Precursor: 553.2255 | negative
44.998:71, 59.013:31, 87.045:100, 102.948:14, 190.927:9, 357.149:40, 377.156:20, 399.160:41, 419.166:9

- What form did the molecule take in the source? [M+HCOO]-
- What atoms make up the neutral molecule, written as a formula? C27H34F2O7
- The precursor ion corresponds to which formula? C28H35F2O9-
- Fragment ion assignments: 87.045 C4H7O2-; 59.013 C2H3O2-; 44.998 CHO2-
- Which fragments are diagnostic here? 59.013 = acetate or sugar cross-ring ion
- Into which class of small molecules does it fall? Steroids and steroid derivatives / Pregnane steroids
- Structure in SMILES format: CCCC(=O)OC1(C(=O)COC(C)=O)CCC2C3CC(F)C4=CC(=O)C=CC4(C)C3(F)C(O)CC21C
- Name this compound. difluprednate
- Instrument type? Orbitrap ID-X
- CE: stepped or merged NCE 20/30/60
